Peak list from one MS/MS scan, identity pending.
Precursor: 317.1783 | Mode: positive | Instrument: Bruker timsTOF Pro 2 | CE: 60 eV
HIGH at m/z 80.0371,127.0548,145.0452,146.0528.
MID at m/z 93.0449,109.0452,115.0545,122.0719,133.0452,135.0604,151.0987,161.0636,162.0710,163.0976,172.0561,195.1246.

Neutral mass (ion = [M+H]+): 317.1783 - 1.0073 = 316.1710 Da.
10 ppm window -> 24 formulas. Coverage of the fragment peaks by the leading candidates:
C14H22F2N4O2 -0.2 ppm, 66%
C15H26FN2O2P -1.8 ppm, 59%
C17H21FN4O +3.4 ppm, 100%
C10H18F2N10 +8.3 ppm, 78%
Fragment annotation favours C17H21FN4O, with a +3.4 ppm error and RDBE of 9.
Consistent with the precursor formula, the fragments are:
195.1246 C9H15N4O+, loss of C8H7F
161.0636 C10H8FN+, loss of C7H14N3O
146.0528 C10H7F+, loss of C7H15N4O
145.0452 C10H6F+, loss of C7H16N4O
127.0548 C10H7+, loss of C7H15FN4O
115.0545 C9H7+, loss of C8H15FN4O
109.0452 C7H6F+, loss of C10H16N4O; fluorobenzyl
We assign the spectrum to 1-(5,6-diethyl-1,2,4-triazin-3-yl)-5-(4-fluorophenyl)pyrrolidin-3-ol, formula C17H21FN4O, SMILES CCc1nnc(N2CC(O)CC2c2ccc(F)cc2)nc1CC.
